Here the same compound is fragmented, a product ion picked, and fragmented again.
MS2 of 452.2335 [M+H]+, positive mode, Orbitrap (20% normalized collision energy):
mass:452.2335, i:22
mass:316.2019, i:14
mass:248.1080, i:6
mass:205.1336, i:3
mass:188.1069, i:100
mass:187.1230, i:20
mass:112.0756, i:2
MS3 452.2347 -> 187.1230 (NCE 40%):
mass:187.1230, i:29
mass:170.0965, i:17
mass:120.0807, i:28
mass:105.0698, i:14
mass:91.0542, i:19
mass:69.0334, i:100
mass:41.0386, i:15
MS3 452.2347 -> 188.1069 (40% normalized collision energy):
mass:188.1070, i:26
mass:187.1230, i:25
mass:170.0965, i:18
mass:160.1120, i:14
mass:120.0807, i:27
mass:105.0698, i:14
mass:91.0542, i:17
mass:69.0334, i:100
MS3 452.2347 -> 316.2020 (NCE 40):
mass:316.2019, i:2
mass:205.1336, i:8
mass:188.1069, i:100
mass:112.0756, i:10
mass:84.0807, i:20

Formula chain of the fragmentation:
C26H31FN3O3+ -(C14H16FNO3)-> C12H15N2+
C26H31FN3O3+ -(C14H17FN2O2)-> C12H14NO+
C26H31FN3O3+ -(C8H5FO)-> C18H26N3O2+
formula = C26H30FN3O3
smiles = O=C(Cc1ccc(F)cc1)N1CCCC(C(=O)NC(CN2CCCC2=O)c2ccccc2)C1
